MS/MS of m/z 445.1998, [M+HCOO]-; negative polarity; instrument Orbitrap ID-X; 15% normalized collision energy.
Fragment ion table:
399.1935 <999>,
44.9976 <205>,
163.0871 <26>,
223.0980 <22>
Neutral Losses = CH2O2 (formic acid from the adduct) to 399.1935
Formula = C23H24N6O
Smiles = Cc1ccc(-c2nc3cnccn3c2NCCC(=O)NC(C)c2ccccn2)cc1
